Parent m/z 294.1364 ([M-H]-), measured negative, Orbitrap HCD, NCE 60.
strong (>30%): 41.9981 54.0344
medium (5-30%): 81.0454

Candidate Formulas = C13H26FNOS2 (-1.0 ppm), C16H17N5O (+1.2 ppm), C16H25NS2 (+2.8 ppm), C8H21N7O3S (+3.4 ppm), C15H22ClN3O (-5.0 ppm); 10 CHNOPSFCl formulas within 5 ppm
Formula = C16H17N5O
Fragments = 81.0454 C4H5N2-; 54.0344 C3H4N-; 41.9981 CNO-
Smiles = Cn1nccc1C(=O)NCCc1cnn(-c2ccccc2)c1
